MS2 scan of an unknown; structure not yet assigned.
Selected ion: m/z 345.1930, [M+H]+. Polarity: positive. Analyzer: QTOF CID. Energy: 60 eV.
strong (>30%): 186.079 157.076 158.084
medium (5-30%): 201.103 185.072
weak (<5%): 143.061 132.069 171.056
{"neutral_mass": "344.1848", "precursor_ion": "C18H25N4O3+", "fragments": "201.103 C12H13N2O+, 186.079 C11H10N2O+, 185.072 C11H9N2O+, 158.084 C10H10N2+, 157.076 C10H9N2+, 143.061 C9H7N2+", "formula": "C18H24N4O3", "rdbe": "9", "smiles": "COc1cccc(C(NC(=O)N2CCOCC2C)c2nccn2C)c1", "name": "N-[(3-methoxyphenyl)(1-methyl-1H-imidazol-2-yl)methyl]-3-methylmorpholine-4-carboxamide"}
